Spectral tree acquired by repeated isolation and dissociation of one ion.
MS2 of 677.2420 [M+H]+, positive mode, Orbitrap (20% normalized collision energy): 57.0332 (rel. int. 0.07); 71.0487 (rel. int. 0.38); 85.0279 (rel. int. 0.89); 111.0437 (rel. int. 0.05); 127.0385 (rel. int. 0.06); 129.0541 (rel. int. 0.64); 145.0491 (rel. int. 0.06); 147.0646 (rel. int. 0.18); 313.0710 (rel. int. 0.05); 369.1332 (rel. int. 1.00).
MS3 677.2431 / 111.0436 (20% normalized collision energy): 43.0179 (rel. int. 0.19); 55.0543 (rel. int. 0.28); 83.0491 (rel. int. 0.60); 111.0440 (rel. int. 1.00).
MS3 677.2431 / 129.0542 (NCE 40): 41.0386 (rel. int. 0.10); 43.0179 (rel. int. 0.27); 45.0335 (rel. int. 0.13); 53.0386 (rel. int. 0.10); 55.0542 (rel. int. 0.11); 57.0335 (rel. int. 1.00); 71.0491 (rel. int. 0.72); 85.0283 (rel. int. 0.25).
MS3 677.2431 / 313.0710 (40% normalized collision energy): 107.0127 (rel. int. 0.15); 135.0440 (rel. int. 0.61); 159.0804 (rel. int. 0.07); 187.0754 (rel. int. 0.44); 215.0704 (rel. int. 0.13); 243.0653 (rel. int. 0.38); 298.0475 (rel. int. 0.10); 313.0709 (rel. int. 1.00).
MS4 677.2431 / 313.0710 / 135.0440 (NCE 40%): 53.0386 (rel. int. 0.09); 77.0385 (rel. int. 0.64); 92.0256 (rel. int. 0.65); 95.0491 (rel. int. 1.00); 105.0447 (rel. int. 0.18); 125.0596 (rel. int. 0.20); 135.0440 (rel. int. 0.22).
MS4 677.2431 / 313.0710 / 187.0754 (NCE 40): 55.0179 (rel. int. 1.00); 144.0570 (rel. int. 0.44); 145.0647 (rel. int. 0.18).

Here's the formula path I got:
C33H41O15+, minus C27H34O13 gives C6H7O2+
C33H41O15+, minus C27H32O12 gives C6H9O3+
C33H41O15+, minus C16H28O9 gives C17H13O6+
- Formula: C33H40O15
- What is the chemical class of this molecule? Flavonoids / Flavonoid glycosides
- Identify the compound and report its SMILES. c1cc(-c2oc3c(CC=C(C)C)c(O)cc(O)c3c(=O)c2OC2OC(C)C(O)C(O)C2OC2OC(CO)C(O)C(O)C2O)ccc1OC
- Molecule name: Sagittatoside A
- source_family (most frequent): Berberidaceae
